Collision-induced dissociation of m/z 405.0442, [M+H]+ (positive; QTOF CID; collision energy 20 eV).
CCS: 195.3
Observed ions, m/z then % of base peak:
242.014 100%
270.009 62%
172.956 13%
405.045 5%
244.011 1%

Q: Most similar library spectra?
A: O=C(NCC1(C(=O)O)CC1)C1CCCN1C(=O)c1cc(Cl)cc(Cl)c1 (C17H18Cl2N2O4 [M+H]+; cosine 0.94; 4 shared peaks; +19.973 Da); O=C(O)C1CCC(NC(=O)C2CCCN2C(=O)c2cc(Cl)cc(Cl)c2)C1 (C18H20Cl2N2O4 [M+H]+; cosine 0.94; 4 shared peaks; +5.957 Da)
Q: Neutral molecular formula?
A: C16H18Cl2N2O4S
Q: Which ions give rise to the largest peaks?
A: 270.009 C12H10Cl2NO2+; 242.014 C11H10Cl2NO+; 172.956 C7H3Cl2O+
Q: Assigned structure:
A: O=C(NC1CCS(=O)(=O)C1)C1CCCN1C(=O)c1ccc(Cl)c(Cl)c1
Q: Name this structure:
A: 1-(3,4-dichlorobenzoyl)-N-(1,1-dioxo-1lambda6-thiolan-3-yl)pyrrolidine-2-carboxamide
